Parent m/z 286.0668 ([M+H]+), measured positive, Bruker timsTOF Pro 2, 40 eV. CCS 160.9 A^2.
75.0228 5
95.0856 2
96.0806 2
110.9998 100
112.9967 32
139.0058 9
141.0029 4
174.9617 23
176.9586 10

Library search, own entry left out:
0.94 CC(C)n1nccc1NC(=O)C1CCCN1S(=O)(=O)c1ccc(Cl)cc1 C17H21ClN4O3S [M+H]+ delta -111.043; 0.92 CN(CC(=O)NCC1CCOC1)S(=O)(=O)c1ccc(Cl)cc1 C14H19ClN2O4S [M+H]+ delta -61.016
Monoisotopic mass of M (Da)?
285.0590
Candidate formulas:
C13H16ClNO2S (+1.7 ppm), C11H9F6NO (+2.4 ppm), C6H10F3N7OS (-8.6 ppm); 41 CHNOPSFCl formulas within 10 ppm
Formula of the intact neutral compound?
C13H16ClNO2S
Determine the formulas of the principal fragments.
174.9617 C6H4ClO2S+; 110.9998 C6H4Cl+; 75.0228 C6H3+
Total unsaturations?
6
SMILES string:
CC1=C(C)CN(S(=O)(=O)c2ccc(Cl)cc2)CC1
